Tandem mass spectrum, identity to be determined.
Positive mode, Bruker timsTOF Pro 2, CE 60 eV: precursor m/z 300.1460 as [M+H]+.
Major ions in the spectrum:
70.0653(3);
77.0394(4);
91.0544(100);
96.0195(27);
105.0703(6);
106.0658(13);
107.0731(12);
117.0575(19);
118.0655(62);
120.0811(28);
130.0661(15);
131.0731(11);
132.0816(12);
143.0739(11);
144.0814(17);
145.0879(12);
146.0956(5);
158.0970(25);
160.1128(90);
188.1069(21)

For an [M+H]+ ion, the uncharged species has mass 300.1460 - 1.0073 = 299.1387 Da.
Considering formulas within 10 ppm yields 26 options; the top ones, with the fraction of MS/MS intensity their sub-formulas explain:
C15H17N5O2 +1.7 ppm, 100%
C12H18FN5O3 -2.2 ppm, 100%
C13H22N3O3P -3.9 ppm, 100%
C12H21N5O2S -9.6 ppm, 100%
C13H16F3N5 +9.8 ppm, 100%
Product-ion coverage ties C15H17N5O2 with C13H16F3N5; formula assigned as C15H17N5O2 (+1.7 ppm, RDBE 10).
MS2 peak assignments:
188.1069 C12H14NO+, loss of C3H4N4O
160.1128 C11H14N+, loss of C4H4N4O2
158.0970 C11H12N+, loss of C4H6N4O2
120.0811 C8H10N+, loss of C7H8N4O2
118.0655 C8H8N+, loss of C7H10N4O2
96.0195 C3H2N3O+, loss of C12H16N2O
91.0544 C7H7+, loss of C8H11N5O2
Q: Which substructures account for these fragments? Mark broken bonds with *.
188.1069 *C1CCCN(c2ccc(C)cc2)C1=O
120.0811 *CN(*)c1ccc(C)cc1
118.0655 *CN(*)c1ccc(C)cc1
96.0195 *C(=O)c1c[nH]nn1
Spectrum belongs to N-[1-(4-methylphenyl)-2-oxopiperidin-3-yl]-1H-1,2,3-triazole-4-carboxamide (C15H17N5O2); structure given as Cc1ccc(N2CCCC(NC(=O)c3c[nH]nn3)C2=O)cc1.
